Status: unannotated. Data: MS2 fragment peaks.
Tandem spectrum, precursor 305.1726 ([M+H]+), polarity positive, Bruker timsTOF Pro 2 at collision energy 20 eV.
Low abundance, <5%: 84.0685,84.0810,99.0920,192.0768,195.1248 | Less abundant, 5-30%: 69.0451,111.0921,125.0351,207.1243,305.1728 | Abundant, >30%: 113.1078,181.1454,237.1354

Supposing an [M+H]+ ion, M works out to 305.1726 - 1.0073 = 304.1653 Da.
Searched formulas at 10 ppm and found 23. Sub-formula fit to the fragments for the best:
C14H20N6O2 +1.8 ppm, 100%
C11H21FN6O3 -2.0 ppm, 67%
C14H28N2OS2 +3.3 ppm, 76%
C9H21ClN10 +4.6 ppm, 94%
C14H20N6O2 was retained as the molecular formula: +1.8 ppm, RDBE 8, best fragment agreement.
Diagnostic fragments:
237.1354 C11H17N4O2+, loss of C3H4N2
207.1243 C10H15N4O+, loss of C4H6N2O
195.1248 C9H15N4O+, loss of C5H6N2O
181.1454 C9H17N4+, loss of C5H4N2O2
125.0351 C5H5N2O2+, loss of C9H16N4
113.1078 C6H13N2+, loss of C8H8N4O2
111.0921 C6H11N2+, loss of C8H10N4O2
69.0451 C3H5N2+, loss of C11H16N4O2
Fragments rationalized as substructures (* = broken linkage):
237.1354 *C1CN(C(=O)Nc2cc(C)on2)CCN1CC
207.1243 *C(=O)N1CCN(CC)C(c2ncc[nH]2)C1
195.1248 *CN1CCN(C(*)=O)CC1c1ncc[nH]1
181.1454 *N1CCN(CC)C(c2ncc[nH]2)C1
Verdict: CCN1CCN(C(=O)Nc2cc(C)on2)CC1c1ncc[nH]1 (formula C14H20N6O2).
